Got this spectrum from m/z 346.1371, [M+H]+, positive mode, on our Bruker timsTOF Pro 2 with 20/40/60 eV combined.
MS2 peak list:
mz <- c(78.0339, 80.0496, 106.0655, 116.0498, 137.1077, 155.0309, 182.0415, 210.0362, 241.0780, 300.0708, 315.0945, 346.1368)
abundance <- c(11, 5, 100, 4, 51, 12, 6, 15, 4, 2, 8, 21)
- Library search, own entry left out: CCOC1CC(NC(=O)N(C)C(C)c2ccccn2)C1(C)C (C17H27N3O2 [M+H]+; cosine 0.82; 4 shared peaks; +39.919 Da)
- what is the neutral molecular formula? C18H17F2N3O2
- Assign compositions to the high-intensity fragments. 210.0362 C10H6F2NO2+; 137.1077 C8H13N2+; 106.0655 C7H8N+
- Groups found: amide; benzene ring; pyridine; indole
- Propose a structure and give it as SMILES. C(C)(c1ccccn1)N(C)C(=O)c1cc2c(OC(F)F)cccc2[nH]1
